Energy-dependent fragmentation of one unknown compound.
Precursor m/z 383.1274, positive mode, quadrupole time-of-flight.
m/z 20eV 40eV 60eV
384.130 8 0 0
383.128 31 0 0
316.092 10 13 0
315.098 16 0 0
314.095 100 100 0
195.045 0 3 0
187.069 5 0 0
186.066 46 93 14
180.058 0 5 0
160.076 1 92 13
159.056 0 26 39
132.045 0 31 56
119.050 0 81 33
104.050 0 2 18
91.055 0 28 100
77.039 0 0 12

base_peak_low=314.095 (C18H17ClNO2+); base_peak_high=91.055 (C7H7+)
{"adduct": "[M+H]+", "fragments": "314.095 C18H17ClNO2+; 186.066 C10H8N3O+; 160.076 C10H10NO+; 132.045 C8H6NO+; 119.050 C8H7O+; 104.050 C7H6N+; 91.055 C7H7+; 77.039 C6H5+", "formula": "C20H19ClN4O2", "smiles": "O=C(c1ccccc1Cn1cncn1)N1CCOC(c2cccc(Cl)c2)C1", "name": "2-(3-chlorophenyl)-4-{2-[(1H-1,2,4-triazol-1-yl)methyl]benzoyl}morpholine"}
